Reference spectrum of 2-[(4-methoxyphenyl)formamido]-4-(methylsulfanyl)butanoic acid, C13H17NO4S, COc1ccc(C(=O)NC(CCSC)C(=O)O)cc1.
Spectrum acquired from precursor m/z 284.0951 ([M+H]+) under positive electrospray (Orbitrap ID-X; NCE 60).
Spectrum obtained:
Abundant (over 30%):
135.044 [C8H7O2+]
Less abundant (5 to 30%):
95.049 [C6H7O+]; 125.059; 92.025 [C6H4O+]; 77.038 [C6H5+]; 79.054 [C6H7+]
Low abundance (up to 5%):
107.049 [C7H7O+]; 53.038
